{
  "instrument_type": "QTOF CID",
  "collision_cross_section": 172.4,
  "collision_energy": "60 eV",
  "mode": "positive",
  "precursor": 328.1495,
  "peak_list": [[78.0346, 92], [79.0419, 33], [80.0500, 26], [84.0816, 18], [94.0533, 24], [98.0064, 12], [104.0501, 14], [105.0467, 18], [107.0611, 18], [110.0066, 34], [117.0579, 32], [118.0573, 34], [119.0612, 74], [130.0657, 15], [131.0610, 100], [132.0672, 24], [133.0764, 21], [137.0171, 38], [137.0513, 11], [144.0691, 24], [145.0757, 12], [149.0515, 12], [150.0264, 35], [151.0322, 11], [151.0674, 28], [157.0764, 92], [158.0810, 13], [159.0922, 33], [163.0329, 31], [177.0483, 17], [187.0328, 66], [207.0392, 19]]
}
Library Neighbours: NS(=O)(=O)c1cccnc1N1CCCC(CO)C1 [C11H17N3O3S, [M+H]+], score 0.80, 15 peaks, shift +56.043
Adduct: [M+H]+
Candidate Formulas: C15H22FN3O2S (+1.7 ppm), C13H24F2NO4P (+3.4 ppm), C11H22FN3O7 (-6.0 ppm), C12H24Cl2FN5 (+9.0 ppm); 40 CHNOPSFCl formulas within 10 ppm
Formula: C15H22FN3O2S
Precursor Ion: C15H23FN3O2S+
Fragments: 163.0329 C8H7N2S+, 159.0922 C10H11N2+, 157.0764 C10H9N2+, 137.0171 C6H5N2S+, 79.0419 C5H5N+
Diagnostic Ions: 84.0816 = tetrahydropyridinium (piperidine type)
Smiles: O=S(=O)(c1cccnc1N1CCCC(F)C1)N1CCCCC1
